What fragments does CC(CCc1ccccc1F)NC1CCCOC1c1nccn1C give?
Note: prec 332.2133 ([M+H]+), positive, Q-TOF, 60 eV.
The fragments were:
STRONG [over 30%]: [95.061 [C5H7N2+],96.069 [C5H8N2+],109.045 [C7H6F+]]
MEDIUM [5 to 30%]: [81.045 [C4H5N2+],83.029,83.060 [C4H7N2+],107.061 [C6H7N2+],109.077,121.077 [C7H9N2+],123.056 [C6H7N2O+],135.092,137.072 [C7H9N2O+],165.103 [C9H13N2O+]]
WEAK [up to 5%]: [70.065 [C4H8N+],83.050 [C5H7O+],120.069 [C7H8N2+],122.084 [C7H10N2+],137.108 [C8H13N2+],147.092]
